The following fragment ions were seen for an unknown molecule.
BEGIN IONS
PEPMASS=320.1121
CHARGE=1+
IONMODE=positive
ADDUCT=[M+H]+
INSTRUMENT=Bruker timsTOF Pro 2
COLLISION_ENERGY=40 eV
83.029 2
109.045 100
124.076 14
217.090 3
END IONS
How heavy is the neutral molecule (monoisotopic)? 319.1042
The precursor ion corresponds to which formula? C17H19FNO2S+
Which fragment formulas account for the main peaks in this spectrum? 124.076 C7H10NO+, 109.045 C7H6F+
Q: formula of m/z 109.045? C7H6F+
For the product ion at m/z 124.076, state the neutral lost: C10H9FOS
Do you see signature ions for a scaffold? 109.045 = fluorobenzyl
Q: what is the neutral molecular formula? C17H18FNO2S
Unsaturation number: 9
Detected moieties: amide, methoxy, thioether, benzene ring, aryl fluoride
Top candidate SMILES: c1cccc(OC)c1NC(=O)C(C)SCc1ccccc1F
Exam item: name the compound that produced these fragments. 2-{[(2-fluorophenyl)methyl]sulfanyl}-N-(2-methoxyphenyl)propanamide
